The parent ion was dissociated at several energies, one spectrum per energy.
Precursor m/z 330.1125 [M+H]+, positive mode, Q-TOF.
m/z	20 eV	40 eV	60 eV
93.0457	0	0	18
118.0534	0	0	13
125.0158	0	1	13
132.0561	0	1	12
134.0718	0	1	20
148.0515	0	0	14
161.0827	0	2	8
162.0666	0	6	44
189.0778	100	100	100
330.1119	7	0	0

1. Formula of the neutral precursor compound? C16H16ClN5O
2. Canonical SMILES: Cc1nn(C)c(-n2cccn2)c1C(=O)NCc1ccccc1Cl
